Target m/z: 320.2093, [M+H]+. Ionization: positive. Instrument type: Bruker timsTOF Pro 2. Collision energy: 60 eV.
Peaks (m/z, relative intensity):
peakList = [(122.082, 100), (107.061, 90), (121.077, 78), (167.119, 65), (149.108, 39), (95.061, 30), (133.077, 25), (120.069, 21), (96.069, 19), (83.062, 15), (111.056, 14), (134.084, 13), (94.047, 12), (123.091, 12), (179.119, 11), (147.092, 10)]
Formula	C16H25N5O2
Groups	methoxy, aniline nitrogen, imidazole, pyrazole
Smiles	COCCn1ccc(NCC2CCCOC2c2nccn2C)n1
Name	1-(2-methoxyethyl)-N-{[(2R,3S)-2-(1-methyl-1H-imidazol-2-yl)oxan-3-yl]methyl}-1H-pyrazol-3-amine
